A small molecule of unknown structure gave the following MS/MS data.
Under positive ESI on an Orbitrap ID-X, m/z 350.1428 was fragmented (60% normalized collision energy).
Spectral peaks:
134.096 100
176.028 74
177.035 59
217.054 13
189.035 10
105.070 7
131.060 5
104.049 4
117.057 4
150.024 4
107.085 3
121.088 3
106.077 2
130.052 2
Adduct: [M+H]+
Neutral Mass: 349.1361
Formula: C19H19N5S
Rdbe: 13
Groups: aniline nitrogen, nitrile, thioether, benzene ring
Smiles: Cc1ccc(NCc2nnc(SCC#N)n2-c2ccccc2)c(C)c1
